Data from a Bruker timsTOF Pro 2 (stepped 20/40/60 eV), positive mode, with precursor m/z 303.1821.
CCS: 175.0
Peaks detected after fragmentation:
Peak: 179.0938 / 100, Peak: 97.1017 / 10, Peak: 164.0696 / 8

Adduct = [M+H]+
Fragments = 179.0938 C8H11N4O+, 97.1017 C7H13+
Formula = C16H22N4O2
Rdbe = 8
Groups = amide; pyridine; pyrazole
Smiles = c12cc(C)n(C)c(=O)c1c(NC(=O)C(C)C1CCCC1)n[nH]2
